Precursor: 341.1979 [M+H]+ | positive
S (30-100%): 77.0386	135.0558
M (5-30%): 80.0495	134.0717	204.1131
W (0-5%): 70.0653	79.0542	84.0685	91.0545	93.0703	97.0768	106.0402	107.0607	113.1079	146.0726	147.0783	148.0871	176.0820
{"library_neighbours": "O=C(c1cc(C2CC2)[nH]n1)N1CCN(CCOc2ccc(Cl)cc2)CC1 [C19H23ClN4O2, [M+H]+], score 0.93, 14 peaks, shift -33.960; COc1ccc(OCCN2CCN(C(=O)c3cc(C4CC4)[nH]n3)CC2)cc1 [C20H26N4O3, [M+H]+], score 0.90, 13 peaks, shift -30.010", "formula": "C19H24N4O2", "fragments": "204.1131 C11H14N3O+, 135.0558 C7H7N2O+, 134.0717 C7H8N3+, 80.0495 C5H6N+, 77.0386 C6H5+", "diagnostic_ions": "77.0386 = phenyl", "smiles": "O=C(c1cc(C2CC2)[nH]n1)N1CCN(CCOc2ccccc2)CC1", "instrument": "Bruker timsTOF Pro 2", "collision_energy": "60 eV", "ccs": "192.6"}
